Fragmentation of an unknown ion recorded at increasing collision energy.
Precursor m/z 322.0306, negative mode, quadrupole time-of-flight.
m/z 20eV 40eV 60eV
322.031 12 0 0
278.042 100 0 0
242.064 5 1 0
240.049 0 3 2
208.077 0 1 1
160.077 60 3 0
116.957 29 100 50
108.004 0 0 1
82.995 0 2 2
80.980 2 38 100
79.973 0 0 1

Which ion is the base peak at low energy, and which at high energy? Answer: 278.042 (C14H13ClNOS-) and 80.980 (C4HS-), respectively.
Question: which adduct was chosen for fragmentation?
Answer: [M-H]-
Question: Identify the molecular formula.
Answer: C15H14ClNO3S
Question: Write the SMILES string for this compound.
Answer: CC(C)(C(=O)O)c1ccc(NC(=O)c2ccc(Cl)s2)cc1
Question: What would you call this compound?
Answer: 2-[4-(5-chlorothiophene-2-amido)phenyl]-2-methylpropanoic acid
